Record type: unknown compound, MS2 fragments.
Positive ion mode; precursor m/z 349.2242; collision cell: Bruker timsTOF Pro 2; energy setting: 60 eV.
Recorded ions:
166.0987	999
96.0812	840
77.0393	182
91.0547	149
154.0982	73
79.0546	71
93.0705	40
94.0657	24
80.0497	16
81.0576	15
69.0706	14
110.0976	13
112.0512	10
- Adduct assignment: [M+H]+
- Give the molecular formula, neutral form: C18H28N4O3
- What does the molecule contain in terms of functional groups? amide
- Candidate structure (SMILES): CCOC1CC(NC(=O)Cn2nc3n(c2=O)CCCCC3)C12CCC2
- Molecule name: N-{3-ethoxyspiro[3.3]heptan-1-yl}-2-{3-oxo-2H,3H,5H,6H,7H,8H,9H-[1,2,4]triazolo[4,3-a]azepin-2-yl}acetamide
